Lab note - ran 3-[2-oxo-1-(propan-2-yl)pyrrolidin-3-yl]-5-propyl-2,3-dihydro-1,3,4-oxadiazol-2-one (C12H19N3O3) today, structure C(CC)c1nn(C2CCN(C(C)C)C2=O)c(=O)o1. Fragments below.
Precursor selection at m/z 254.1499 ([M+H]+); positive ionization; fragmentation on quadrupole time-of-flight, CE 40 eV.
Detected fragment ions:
m/z 141.103/8(C7H13N2O+) 113.108/29(C6H13N2+) 110.060/14(C6H8NO+) 99.056/100(C4H7N2O+) 82.066/9(C5H8N+) 72.081/11(C4H10N+) 72.045/8(C3H6NO+) 71.061/17(C3H7N2+)
CCS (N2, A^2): 157.0
